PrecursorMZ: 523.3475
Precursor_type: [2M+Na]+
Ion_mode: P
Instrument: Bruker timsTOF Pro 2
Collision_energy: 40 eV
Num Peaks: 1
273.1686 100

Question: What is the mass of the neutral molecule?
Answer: 250.1794
Question: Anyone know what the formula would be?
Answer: C13H22N4O
Question: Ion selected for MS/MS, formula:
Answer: C26H44N8NaO2+
